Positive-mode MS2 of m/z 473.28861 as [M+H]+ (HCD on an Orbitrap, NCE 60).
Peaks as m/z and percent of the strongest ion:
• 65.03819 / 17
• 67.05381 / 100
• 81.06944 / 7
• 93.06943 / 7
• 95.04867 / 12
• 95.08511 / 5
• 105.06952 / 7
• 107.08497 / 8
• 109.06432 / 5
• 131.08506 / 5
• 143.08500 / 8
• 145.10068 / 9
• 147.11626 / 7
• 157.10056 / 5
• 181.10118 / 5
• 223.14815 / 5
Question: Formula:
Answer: C28H40O6
Question: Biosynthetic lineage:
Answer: Terpenoids > Steroids
Question: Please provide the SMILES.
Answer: CC1=C(CO)C(=O)OC(C(C)C2CCC3C4CC5OC56C(O)CCC(=O)C6(C)C4CCC23C)C1
Question: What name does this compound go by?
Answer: Dihydrowithaferin A
Question: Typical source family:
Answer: Solanaceae
